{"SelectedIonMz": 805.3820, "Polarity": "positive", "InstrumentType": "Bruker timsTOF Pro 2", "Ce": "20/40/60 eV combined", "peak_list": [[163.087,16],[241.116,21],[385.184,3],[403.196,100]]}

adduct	[2M+H]+
formula	C21H24F2N4O2
precursor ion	C42H49F4N8O4+
smiles	O=C(Cc1n[nH]c2c1CCCC2)NC1CCCN(Cc2ccc(F)cc2F)C1=O
name	N-{1-[(2,4-difluorophenyl)methyl]-2-oxopiperidin-3-yl}-2-(4,5,6,7-tetrahydro-1H-indazol-3-yl)acetamide
